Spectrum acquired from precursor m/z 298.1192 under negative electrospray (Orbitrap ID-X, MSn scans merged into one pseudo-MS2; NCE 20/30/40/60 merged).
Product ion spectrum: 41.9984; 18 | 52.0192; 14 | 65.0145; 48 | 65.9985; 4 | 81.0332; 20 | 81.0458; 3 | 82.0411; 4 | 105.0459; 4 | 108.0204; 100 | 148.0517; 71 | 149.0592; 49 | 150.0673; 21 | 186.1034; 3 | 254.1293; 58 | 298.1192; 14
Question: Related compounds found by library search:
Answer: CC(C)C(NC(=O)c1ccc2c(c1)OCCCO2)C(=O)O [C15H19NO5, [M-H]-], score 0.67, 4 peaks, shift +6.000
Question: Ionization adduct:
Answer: [M-H]-
Question: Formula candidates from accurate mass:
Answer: C16H17N3O3 (-1.7 ppm), C10H18N7O2P (+1.7 ppm), C11H17F4N3O2 (+2.6 ppm); 16 CHNOPSFCl formulas within 5 ppm
Question: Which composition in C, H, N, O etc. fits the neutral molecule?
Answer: C16H17N3O3
Question: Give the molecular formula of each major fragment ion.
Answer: 254.1293 C15H16N3O-; 150.0673 C7H8N3O-; 149.0592 C7H7N3O-; 148.0517 C7H6N3O-; 108.0204 C4H2N3O-; 81.0332 C3H3N3-; 65.0145 C3HN2-; 41.9984 CNO-
Question: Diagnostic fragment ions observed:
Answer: 41.9984 = cyanate
Question: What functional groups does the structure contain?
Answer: carboxylic acid, amide, benzene ring, pyrazole
Question: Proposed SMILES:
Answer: CC(c1ccccc1)n1ccc(NC(=O)C2(C(=O)O)CC2)n1
